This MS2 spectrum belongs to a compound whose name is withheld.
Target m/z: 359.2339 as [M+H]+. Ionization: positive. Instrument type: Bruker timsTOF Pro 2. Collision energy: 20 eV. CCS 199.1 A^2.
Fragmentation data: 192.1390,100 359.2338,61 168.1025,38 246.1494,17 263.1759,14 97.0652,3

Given [M+H]+, one obtains M = 359.2339 - 1.0073 = 358.2266 Da.
Formula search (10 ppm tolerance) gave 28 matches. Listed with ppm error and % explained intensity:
C14H30N8OS +0.8 ppm, 100%
C21H30N2O3 +2.7 ppm, 100%
C15H31N6O2P +5.6 ppm, 90%
C14H27FN8O2 +7.0 ppm, 100%
Candidate C21H30N2O3 preferred (+2.7 ppm, RDBE 8); candidates such as C14H30N8OS achieve the same coverage only with more heteroatom kinds.
Peak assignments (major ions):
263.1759 C15H23N2O2+, loss of C6H8O
246.1494 C15H20NO2+, loss of C6H11NO
192.1390 C12H18NO+, loss of C9H13NO2
168.1025 C9H14NO2+, loss of C12H17NO
Pieces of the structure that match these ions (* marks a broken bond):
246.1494 *CCC(=O)N1CCC(COc2ccccc2)CC1
192.1390 *N1CCC(COc2ccccc2)CC1
168.1025 *C(=O)CCNC(=O)C1CCCC1
Identified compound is N-{3-oxo-3-[4-(phenoxymethyl)piperidin-1-yl]propyl}cyclopentanecarboxamide; C21H30N2O3; O=C(NCCC(=O)N1CCC(COc2ccccc2)CC1)C1CCCC1
